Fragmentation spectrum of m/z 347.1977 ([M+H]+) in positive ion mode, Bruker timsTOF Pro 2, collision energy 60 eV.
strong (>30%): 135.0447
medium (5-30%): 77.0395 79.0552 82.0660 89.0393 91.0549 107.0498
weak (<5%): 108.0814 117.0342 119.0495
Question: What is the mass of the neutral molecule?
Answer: 346.1893
Question: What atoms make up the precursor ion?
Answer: C19H27N2O4+
Question: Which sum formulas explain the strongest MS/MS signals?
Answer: 135.0447 C8H7O2+, 107.0498 C7H7O+, 91.0549 C7H7+, 79.0552 C6H7+, 77.0395 C6H5+
Question: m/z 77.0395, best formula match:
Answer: C6H5+
Question: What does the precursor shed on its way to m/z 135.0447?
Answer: C11H20N2O2
Question: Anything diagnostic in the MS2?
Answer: 91.0549 = benzyl/tropylium, 77.0395 = phenyl
Question: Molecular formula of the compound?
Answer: C19H26N2O4
Question: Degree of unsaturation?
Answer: 8
Question: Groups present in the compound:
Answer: carboxylic acid; amide; tertiary amine; benzene ring; piperidine
Question: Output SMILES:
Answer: NC(=O)C1CCOC1CC1CCN(Cc2cccc(C(=O)O)c2)CC1
